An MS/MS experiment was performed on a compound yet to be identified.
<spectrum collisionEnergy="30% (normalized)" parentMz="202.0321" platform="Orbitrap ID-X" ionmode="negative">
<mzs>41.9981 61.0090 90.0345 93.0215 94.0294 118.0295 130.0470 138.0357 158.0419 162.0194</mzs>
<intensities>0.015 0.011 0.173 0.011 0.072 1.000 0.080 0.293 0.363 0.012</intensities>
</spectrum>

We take [M-H]-, so the intact neutral weighs 202.0321 + 1.0073 = 203.0394 Da.
Formula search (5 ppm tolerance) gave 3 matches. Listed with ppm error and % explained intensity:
C8H7F2NO3 -0.1 ppm, 99%
C5H12Cl2FN3 +0.7 ppm, 0%
C6H9F4NS +1.0 ppm, 5%
m/z 118.0295: C7H4NO- (C8H7F2NO3); unassigned (C6H9F4NS).
Fragment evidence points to C8H7F2NO3; deviation -0.1 ppm, 5 rings plus double bonds.
Peak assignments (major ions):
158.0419 C7H6F2NO-, loss of carbon dioxide (CO2)
138.0357 C7H5FNO-, loss of CHFO2
130.0470 C6H6F2N-, loss of C2O3
118.0295 C7H4NO-, loss of CH2F2O2
90.0345 C6H4N-, loss of C2H2F2O3
Product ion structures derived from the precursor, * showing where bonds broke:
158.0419 *c1ccn(CC(F)F)c(=O)c1
We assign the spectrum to 1-(2,2-difluoroethyl)-2-oxo-1,2-dihydropyridine-4-carboxylic acid, formula C8H7F2NO3, SMILES O=C(O)c1ccn(CC(F)F)c(=O)c1.
